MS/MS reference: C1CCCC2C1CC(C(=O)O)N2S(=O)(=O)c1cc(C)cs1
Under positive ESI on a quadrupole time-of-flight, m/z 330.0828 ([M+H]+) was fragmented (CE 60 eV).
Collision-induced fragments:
s >30% at m/z 79.0554	81.0709	85.0116	97.0115	113.0063	160.9731.
m 5-30% at m/z 91.0550	124.1128.
Ion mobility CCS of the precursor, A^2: 166.6
